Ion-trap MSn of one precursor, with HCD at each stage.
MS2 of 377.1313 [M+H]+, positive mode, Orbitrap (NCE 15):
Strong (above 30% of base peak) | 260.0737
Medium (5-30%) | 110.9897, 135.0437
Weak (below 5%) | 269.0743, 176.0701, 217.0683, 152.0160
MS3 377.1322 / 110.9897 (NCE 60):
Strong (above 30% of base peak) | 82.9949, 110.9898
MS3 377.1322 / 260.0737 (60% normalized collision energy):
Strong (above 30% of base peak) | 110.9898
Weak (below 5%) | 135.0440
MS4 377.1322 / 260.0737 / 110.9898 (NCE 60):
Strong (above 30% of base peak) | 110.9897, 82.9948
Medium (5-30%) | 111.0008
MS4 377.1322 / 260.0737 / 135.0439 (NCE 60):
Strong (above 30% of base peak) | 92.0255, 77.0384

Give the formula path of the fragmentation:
C22H21N2O2S+, minus C17H18N2O gives C5H3OS+
C22H21N2O2S+, minus C8H7N gives C14H14NO2S+, minus C9H11NO gives C5H3OS+
Which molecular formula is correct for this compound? C22H20N2O2S
Propose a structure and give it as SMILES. COc1ccc(C(CNC(=O)c2cccs2)c2c[nH]c3ccccc23)cc1
